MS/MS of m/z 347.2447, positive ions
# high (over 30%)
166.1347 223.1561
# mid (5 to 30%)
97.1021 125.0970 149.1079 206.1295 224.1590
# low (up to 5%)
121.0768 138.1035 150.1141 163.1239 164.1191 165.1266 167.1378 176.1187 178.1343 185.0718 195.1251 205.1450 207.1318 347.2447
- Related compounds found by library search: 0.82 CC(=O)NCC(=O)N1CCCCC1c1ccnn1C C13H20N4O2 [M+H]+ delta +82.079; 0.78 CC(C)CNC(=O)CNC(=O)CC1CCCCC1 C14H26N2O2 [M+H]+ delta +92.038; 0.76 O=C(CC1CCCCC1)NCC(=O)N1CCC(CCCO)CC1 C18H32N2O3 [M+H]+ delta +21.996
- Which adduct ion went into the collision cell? [M+H]+
- Which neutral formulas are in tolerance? C19H30N4O2 (+1.6 ppm), C18H34O6 (+5.4 ppm), C19H35FO2S (+9.4 ppm); 17 CHNOPSFCl formulas within 10 ppm
- Formula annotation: C19H30N4O2
- Assign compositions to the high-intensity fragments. 223.1561 C11H19N4O+; 166.1347 C9H16N3+; 149.1079 C9H13N2+
- Give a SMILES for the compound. CCN(C)c1cc(CNC(=O)CNC(=O)CC2CCCCC2)ccn1
- Instrument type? Bruker timsTOF Pro 2
- Energy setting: 40 eV
- CCS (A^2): 188.9
